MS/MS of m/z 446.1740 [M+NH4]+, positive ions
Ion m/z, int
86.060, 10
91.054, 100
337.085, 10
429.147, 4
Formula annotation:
C22H24N2O5S
Predicted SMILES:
CCN1C(C(=O)N2CCOCC2)=C(OCc2ccccc2)c2ccccc2S1(=O)=O
MS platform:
Orbitrap ID-X
Collision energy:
merged NCE 20/30/60
